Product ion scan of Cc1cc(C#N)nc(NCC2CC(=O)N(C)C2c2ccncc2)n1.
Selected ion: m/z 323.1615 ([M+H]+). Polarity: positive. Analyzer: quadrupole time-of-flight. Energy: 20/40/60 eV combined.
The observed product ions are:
323.1622 <100> 147.0668 <26> 80.0500 <23> 130.0654 <16>
189.1026 <15> 120.0724 <8> 110.0604 <8> 105.0455 <8>
177.1027 <7> 161.1076 <6> 117.0576 <5> 132.0776 <5>
118.0652 <4> 146.0605 <3> 122.0843 <3> 158.0614 <3>
Ion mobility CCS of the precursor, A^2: 178.7
